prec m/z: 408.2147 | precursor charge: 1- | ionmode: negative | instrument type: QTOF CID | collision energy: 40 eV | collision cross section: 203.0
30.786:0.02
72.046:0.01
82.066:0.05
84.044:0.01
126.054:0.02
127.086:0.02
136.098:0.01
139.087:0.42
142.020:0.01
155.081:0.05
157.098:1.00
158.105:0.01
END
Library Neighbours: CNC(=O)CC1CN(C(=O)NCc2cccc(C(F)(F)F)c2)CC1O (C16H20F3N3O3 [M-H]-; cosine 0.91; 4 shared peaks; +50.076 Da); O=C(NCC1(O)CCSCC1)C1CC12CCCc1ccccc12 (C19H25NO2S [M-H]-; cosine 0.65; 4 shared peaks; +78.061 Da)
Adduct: [M+HCOO]-
Formula: C19H29N3O4
Fragments: 157.098 C7H13N2O2-, 155.081 C7H11N2O2-, 139.087 C7H11N2O-, 82.066 C5H8N-
Smiles: CNC(=O)CC1CN(C(=O)NCc2ccc(C)cc2OC(C)C)CC1O
